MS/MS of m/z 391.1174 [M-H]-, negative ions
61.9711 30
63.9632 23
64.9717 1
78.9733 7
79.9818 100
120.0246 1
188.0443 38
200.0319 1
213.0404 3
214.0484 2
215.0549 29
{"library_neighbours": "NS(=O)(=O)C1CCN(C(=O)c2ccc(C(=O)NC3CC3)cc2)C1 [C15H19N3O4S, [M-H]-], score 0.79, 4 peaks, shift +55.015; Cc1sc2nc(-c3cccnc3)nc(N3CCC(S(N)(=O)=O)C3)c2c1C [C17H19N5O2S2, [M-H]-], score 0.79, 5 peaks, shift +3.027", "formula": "C14H19F3N6O2S", "precursor_ion": "C14H18F3N6O2S-", "smiles": "Cc1c(N2CCC(CS(N)(=O)=O)CC2)nn2c(C(F)(F)F)nnc2c1C", "instrument": "Bruker timsTOF Pro 2", "collision_energy": "60 eV", "ccs": "195.2"}
